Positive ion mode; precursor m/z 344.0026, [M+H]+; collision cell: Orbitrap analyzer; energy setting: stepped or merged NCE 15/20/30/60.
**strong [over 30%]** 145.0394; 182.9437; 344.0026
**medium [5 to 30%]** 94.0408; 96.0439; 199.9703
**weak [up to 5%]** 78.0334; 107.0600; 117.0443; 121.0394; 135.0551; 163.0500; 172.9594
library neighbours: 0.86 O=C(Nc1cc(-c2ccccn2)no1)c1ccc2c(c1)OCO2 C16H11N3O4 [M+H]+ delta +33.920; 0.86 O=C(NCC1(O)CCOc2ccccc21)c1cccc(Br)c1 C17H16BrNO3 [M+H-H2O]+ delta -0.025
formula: C15H10BrN3O2
name: 2-BROMO-N-[3-(PYRIDIN-2-YL)-1,2-OXAZOL-5-YL]BENZAMIDE
smiles: O=C(Nc1cc(-c2ccccn2)no1)c1ccccc1Br
